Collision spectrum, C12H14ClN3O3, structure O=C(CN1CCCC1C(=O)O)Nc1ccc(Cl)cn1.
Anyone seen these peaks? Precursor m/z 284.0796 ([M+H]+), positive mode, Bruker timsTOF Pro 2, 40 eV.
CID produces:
mz: 169.0173; height: 62; assignment: C7H6ClN2O+
mz: 141.0224; height: 44; assignment: C6H6ClN2+
mz: 129.0223; height: 4; assignment: C5H6ClN2+
mz: 128.0714; height: 73; assignment: C6H10NO2+
mz: 114.0119; height: 2; assignment: C5H5ClN+
mz: 111.9962; height: 6; assignment: C5H3ClN+
mz: 110.0609; height: 22; assignment: C6H8NO+
mz: 100.0765; height: 100; assignment: C5H10NO+
mz: 70.0661; height: 12; assignment: C4H8N+
